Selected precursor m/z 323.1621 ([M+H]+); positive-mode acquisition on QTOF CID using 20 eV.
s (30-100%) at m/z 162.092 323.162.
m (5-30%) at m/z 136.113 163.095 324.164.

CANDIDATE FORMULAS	C17H18N6O (+1.9 ppm), C16H22F4O2 (-2.4 ppm), C14H28ClN2O2P (-8.9 ppm), C10H23N6O4P (+9.3 ppm); 39 CHNOPSFCl formulas within 10 ppm
FORMULA	C17H18N6O
PRECURSOR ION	C17H19N6O+
FRAGMENTS	162.092 C10H12NO+; 136.113 C9H14N+
SMILES	Cc1cc(C(=O)Nc2cnn(-c3ncccn3)c2)c(C)n1C1CC1
